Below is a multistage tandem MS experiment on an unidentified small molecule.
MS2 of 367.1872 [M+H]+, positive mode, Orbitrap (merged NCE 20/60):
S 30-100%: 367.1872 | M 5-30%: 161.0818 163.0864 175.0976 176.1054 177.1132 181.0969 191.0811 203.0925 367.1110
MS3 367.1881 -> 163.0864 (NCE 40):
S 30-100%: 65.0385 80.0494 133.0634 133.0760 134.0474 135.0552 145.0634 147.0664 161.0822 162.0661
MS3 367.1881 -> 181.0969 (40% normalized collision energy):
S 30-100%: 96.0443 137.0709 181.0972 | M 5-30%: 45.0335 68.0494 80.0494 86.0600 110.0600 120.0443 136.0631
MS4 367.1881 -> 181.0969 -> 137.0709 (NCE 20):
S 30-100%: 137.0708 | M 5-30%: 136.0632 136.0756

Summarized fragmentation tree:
C19H23N6O2+ -(C10H12N4O)-> C9H11N2O+
Q: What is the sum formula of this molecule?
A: C19H22N6O2
Q: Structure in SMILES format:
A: CN(C)c1nc2ccc(NC(=O)c3cncc(N4CCOCC4)c3)cc2[nH]1
Q: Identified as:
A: N-[2-(dimethylamino)-1H-1,3-benzodiazol-5-yl]-5-(morpholin-4-yl)pyridine-3-carboxamide
